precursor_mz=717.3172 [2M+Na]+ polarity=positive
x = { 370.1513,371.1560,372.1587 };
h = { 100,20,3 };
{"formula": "C21H21N3O2", "instrument": "Bruker timsTOF Pro 2", "collision_energy": "40 eV", "ccs": "268.3"}
